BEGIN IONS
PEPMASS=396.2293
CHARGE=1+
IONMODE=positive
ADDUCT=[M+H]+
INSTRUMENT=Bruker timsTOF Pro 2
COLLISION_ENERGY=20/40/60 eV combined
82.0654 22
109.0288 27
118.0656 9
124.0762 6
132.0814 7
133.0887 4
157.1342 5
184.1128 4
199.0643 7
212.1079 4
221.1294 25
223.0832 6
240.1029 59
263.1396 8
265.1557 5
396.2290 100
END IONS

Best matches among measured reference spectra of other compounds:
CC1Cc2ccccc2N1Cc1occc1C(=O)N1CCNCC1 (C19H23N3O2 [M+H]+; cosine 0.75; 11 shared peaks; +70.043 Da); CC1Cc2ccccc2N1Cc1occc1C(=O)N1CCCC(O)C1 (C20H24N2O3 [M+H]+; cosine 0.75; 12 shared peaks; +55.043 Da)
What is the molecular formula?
C23H29N3O3
Translate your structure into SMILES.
CC(=O)N1CCC(CN(C)C(=O)c2ccoc2CN2c3ccccc3CC2C)C1
